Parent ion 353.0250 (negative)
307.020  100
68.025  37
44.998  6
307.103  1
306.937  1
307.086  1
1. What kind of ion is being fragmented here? [M+HCOO]-
2. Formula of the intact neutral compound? C12H13BrN4O
3. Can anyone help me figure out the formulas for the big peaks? 307.020 C12H12BrN4O-; 68.025 C2H2N3-
4. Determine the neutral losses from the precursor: CH2O2 (formic acid from the adduct) to 307.020
5. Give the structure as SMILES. n1cncn1C(C)CNC(=O)c1cccc(Br)c1
6. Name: 3-Bromo-N-(2-[1,2,4]triazol-1-yl-propyl)-benzamide
7. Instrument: Orbitrap ID-X
8. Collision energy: NCE 20
